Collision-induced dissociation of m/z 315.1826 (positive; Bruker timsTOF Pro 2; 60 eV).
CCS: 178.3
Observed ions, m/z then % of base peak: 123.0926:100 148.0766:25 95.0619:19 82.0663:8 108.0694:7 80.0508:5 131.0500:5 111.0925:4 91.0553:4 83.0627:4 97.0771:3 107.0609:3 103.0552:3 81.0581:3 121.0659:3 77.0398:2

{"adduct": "[M+H]+", "diagnostic_ions": "91.0553 = benzyl/tropylium", "formula": "C17H22N4O2", "rdbe": "9", "smiles": "CCc1nn(C)cc1CNC(=O)C1NCCOc2ccccc21"}
